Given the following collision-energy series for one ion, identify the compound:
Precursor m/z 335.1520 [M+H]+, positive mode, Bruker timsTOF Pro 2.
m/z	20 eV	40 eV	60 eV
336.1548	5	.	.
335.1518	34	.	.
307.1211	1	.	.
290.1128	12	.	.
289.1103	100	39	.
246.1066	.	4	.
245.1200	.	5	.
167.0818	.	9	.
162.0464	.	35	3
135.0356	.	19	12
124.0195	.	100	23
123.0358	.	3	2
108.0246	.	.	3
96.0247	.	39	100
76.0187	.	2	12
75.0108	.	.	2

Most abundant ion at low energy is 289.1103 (C14H14FN4O2+); at high energy it is 96.0247 (C5H3FN+).
Formula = C16H19FN4O3
Smiles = CCCCc1nc(NC(=O)c2cncc(F)c2)c(C(=O)OCC)[nH]1
